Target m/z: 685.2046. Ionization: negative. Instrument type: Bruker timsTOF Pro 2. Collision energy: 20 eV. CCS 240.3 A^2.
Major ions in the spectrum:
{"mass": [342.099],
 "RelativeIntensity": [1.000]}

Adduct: [2M-H]-
Neutral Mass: 343.1056
Formula: C18H17NO6
